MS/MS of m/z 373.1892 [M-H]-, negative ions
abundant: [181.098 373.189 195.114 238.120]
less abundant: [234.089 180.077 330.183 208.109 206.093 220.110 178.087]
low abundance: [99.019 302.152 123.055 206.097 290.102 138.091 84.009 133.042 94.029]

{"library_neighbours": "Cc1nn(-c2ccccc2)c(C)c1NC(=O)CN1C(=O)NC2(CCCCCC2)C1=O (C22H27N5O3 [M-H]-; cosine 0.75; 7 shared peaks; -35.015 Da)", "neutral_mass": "374.1954", "candidate_formulas": "C13H32Cl2N6O2 (+0.3 ppm), C19H26N4O4 (+2.9 ppm), C17H28F2N4OS (+3.4 ppm); 61 CHNOPSFCl formulas within 10 ppm", "formula": "C19H26N4O4", "fragments": "238.120 C11H16N3O3-; 195.114 C10H15N2O2-; 181.098 C9H13N2O2-", "smiles": "C1(C)CCCCC12NC(=O)N(CC(=O)NCc1cccnc1OCC)C2=O", "instrument": "Bruker timsTOF Pro 2", "collision_energy": "40 eV", "ccs": "191.1"}
